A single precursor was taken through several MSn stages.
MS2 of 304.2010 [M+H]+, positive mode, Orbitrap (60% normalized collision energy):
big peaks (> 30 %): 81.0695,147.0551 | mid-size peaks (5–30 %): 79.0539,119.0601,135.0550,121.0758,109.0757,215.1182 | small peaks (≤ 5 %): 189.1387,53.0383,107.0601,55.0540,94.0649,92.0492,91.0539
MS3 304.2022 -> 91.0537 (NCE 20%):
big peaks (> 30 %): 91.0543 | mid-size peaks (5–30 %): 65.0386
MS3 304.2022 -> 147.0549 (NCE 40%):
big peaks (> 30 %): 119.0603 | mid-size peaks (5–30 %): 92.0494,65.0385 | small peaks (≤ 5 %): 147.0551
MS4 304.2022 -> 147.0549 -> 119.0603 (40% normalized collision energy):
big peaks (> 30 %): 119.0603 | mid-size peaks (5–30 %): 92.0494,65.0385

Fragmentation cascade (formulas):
C17H26N3O2+ -(C9H19NO)-> C8H7N2O+ -(CO)-> C7H7N2+
formula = C17H25N3O2
smiles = CC(O)CCNC(=O)Nc1ccccc1N1CC2CCC1C2
